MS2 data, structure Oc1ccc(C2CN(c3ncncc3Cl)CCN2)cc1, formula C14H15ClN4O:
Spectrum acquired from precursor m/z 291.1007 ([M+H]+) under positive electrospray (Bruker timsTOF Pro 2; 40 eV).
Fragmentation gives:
(156.0332,100) C6H7ClN3+;(129.0223,14);(130.0186,7) C4H5ClN3+;(248.0588,5) C12H11ClN3O+;(91.0552,4) C7H7+;(121.0657,4) C8H9O+;(274.0753,3) C14H13ClN3O+;(85.9805,3);(112.9910,3) C4H2ClN2+;(107.0500,3) C7H7O+;(127.0553,3) C10H7+;(119.0506,3) C8H7O+;(77.0399,2) C6H5+
